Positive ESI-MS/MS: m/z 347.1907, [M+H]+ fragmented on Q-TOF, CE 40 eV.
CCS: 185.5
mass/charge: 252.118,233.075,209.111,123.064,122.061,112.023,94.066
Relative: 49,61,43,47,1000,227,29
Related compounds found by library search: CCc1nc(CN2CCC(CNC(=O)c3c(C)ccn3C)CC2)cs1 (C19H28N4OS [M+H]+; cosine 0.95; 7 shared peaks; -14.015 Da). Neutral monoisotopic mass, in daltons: 346.1827. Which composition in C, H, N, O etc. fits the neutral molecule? C18H26N4OS. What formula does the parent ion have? C18H27N4OS+. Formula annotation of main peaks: 252.118 C12H18N3OS+; 233.075 C12H13N2OS+; 209.111 C11H17N2S+; 122.061 C7H8NO+; 112.023 C5H6NS+. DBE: 8. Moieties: amide, tertiary amine, piperidine, thiazole. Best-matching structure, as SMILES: Cc1nc(CN2CCC(CNC(=O)c3ccc(C)n3C)CC2)cs1. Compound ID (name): 1,5-dimethyl-N-({1-[(2-methyl-1,3-thiazol-4-yl)methyl]piperidin-4-yl}methyl)-1H-pyrrole-2-carboxamide.
